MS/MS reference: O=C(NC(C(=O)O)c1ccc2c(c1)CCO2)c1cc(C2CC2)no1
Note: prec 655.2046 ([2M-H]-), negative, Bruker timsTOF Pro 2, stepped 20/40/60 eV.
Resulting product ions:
327.099,100;283.110,38;216.067,36;136.040,13
CCS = 253.3
